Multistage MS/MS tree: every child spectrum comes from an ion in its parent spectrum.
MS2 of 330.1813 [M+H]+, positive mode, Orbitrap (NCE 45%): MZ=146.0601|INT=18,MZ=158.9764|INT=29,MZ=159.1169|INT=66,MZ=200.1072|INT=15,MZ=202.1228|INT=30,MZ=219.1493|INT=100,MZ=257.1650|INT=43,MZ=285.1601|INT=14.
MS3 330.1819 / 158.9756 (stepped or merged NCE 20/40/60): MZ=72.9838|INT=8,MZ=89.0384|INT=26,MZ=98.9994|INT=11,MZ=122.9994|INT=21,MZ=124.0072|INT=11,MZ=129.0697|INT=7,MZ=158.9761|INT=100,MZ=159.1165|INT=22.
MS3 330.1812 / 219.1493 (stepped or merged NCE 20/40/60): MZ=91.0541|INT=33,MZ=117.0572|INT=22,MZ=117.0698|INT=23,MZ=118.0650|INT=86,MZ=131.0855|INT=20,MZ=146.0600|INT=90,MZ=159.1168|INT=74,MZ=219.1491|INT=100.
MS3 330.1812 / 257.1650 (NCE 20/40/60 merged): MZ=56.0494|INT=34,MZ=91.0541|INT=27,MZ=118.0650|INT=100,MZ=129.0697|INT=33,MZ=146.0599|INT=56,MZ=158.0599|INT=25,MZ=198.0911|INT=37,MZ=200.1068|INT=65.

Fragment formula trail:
C18H24N3O3+, minus C5H5NO2 gives C13H19N2O+
C18H24N3O3+, minus C2H3NO2 gives C16H21N2O+
formula: C18H23N3O3
name: Lenalidomide-C5-NH2
smiles: NCCCCCc1cccc2c1CN(C1CCC(=O)NC1=O)C2=O
